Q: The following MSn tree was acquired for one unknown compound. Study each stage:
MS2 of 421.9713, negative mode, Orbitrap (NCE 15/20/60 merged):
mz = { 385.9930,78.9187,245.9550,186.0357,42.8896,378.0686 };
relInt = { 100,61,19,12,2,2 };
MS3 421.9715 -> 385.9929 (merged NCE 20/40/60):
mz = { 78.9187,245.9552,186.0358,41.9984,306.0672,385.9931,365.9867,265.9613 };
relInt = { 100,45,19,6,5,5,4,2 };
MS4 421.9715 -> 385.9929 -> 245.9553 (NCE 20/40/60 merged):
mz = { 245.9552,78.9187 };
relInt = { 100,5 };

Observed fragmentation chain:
C17H11BrClFN3O2- -(ClH)-> C17H10BrFN3O2- -(C6H5FN2O)-> C11H5BrNO-
1. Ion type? [M+Cl]-
2. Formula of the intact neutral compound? C17H11BrFN3O2
3. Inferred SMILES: O=C(Nc1cccnc1)c1cc(C(=O)c2c(F)cccc2Br)c[nH]1
4. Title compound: ERK5-IN-2
